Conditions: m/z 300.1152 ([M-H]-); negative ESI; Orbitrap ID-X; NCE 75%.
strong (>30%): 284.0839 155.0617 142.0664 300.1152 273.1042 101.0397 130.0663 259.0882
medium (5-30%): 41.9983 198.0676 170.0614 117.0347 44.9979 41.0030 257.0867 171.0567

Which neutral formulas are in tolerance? C9H24N3O4PS (-0.1 ppm), C16H16FN3O2 (-0.6 ppm), C13H20ClF4N (+1.4 ppm), C18H20ClNO (-2.9 ppm), C19H15N3O (+3.2 ppm); 19 CHNOPSFCl formulas within 5 ppm
What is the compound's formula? C19H15N3O
Main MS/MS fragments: 284.0839 C18H10N3O-; 41.9983 CNO-
Key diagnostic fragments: 41.9983 = cyanate
Best-matching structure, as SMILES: Cc1[nH]n2c(=O)cc(-c3ccccc3)nc2c1-c1ccccc1
